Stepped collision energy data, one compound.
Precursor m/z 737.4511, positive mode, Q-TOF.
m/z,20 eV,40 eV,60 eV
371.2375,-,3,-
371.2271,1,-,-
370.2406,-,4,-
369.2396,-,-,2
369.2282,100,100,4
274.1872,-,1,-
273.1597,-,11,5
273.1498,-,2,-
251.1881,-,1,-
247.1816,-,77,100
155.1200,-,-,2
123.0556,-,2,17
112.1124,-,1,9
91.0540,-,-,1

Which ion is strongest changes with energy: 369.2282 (C21H29N4O2+) at the low end, 247.1816 (C15H23N2O+) at the high end.
Question: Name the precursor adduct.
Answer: [2M+H]+
Question: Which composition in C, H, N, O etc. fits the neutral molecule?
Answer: C21H28N4O2
Question: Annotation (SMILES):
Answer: CCc1[nH]ncc1C(=O)N1CC(C)C(CCNC(=O)Cc2ccccc2)C1
